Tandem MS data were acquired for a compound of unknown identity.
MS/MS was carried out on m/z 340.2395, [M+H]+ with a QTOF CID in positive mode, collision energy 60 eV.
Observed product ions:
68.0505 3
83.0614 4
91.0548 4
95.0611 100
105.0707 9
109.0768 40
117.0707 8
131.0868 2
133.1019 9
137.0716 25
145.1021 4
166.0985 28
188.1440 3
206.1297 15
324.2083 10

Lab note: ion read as [M+H]+, so M = 340.2395 - 1.0073 = 339.2322 Da.
Candidates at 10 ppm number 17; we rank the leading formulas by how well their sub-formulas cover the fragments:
C21H29N3O +3.4 ppm, 100%
C18H30FN3O2 +0.1 ppm, 96%
C18H33N3OS -6.5 ppm, 96%
C14H26FN9 +8.0 ppm, 80%
C13H31ClFN7 +2.6 ppm, 29%
Best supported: C21H29N3O, mass error +3.4 ppm, RDBE 9.
The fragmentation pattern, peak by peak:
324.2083 C20H26N3O+, loss of CH4
206.1297 C11H16N3O+, loss of C10H14
166.0985 C8H12N3O+, loss of C13H18
137.0716 C7H9N2O+, loss of C14H21N
109.0768 C6H9N2+, loss of C15H21NO
105.0707 C8H9+, loss of C13H21N3O
95.0611 C5H7N2+, loss of C16H23NO
Observed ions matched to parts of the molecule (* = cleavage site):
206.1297 *C1CCN(C(=O)CCc2cncn2C)C1
137.0716 *C(=O)CCc1cncn1C
109.0768 *CCc1cncn1C
95.0611 *Cc1cncn1C
Compound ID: 3-(1-methyl-1H-imidazol-5-yl)-1-(3-{[4-(propan-2-yl)phenyl]methyl}pyrrolidin-1-yl)propan-1-one; molecular formula C21H29N3O; SMILES c1ncn(C)c1CCC(=O)N1CCC(Cc2ccc(C(C)C)cc2)C1
